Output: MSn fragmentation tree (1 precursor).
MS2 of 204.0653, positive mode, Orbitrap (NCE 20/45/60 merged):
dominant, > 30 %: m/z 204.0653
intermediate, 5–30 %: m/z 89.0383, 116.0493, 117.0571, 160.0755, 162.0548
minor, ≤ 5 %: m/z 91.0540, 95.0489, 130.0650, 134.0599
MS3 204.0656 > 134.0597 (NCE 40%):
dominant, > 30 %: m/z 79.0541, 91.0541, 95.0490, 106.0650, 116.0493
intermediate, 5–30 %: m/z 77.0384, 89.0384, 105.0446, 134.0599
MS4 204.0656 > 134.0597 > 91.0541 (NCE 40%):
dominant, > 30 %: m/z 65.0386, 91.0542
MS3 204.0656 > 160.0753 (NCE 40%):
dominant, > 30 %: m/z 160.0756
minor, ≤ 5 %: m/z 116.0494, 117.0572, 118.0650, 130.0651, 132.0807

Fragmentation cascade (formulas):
C11H10NO3+ -(CO2)-> C10H10NO+
ADDUCT: [M+H]+
FORMULA: C11H9NO3
SMILES: Cn1c(C(=O)O)cc(=O)c2ccccc21
